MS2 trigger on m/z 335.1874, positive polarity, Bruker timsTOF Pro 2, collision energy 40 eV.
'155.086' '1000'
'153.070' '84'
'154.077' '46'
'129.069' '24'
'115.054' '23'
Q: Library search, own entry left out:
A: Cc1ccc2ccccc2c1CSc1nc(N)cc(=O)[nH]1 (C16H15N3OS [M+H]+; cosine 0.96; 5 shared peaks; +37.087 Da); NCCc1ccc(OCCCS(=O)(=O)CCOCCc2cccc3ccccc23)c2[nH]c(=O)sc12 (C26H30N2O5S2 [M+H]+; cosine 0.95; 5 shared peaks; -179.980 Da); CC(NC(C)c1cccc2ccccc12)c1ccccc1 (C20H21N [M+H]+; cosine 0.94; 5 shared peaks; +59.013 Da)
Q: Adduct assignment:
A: [M+H]+
Q: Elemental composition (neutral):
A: C20H22N4O
Q: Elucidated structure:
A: CC(NC(=O)CN1CC(n2cccn2)C1)c1ccc2ccccc2c1
